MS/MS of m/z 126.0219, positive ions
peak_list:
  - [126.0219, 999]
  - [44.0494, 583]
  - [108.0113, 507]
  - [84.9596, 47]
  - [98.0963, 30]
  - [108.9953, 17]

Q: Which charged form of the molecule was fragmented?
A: [M+H]+
Q: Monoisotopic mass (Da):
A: 125.0147
Q: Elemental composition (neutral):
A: C2H7NO3S
Q: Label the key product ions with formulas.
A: 108.0113 C2H6NO2S+, 44.0494 C2H6N+
Q: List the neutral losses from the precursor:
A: H2O (water) to 108.0113
Q: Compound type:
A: Organic sulfonic acids and derivatives / Organosulfonic acids and derivatives
Q: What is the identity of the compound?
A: taurine
Q: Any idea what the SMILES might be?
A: NCCS(=O)(=O)O
Q: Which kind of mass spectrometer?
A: Orbitrap ID-X
Q: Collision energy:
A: NCE 20%
